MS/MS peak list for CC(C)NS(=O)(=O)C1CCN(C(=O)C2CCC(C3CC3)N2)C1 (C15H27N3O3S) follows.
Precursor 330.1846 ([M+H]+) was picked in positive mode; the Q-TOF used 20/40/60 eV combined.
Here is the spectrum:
large (over 30%):
110.097 / 330.185
medium (5 to 30%):
67.054 / 68.050 / 77.039 / 91.054 / 93.070 / 108.081 / 156.045 / 193.101
small (up to 5%):
70.065 / 82.065 / 128.050 / 269.129
